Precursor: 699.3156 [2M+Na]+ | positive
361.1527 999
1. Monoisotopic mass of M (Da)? 338.1630
2. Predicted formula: C20H22N2O3
3. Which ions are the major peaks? 361.1527 C20H22N2NaO3+
4. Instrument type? Bruker timsTOF Pro 2
5. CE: stepped 20/40/60 eV
6. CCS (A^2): 245.5
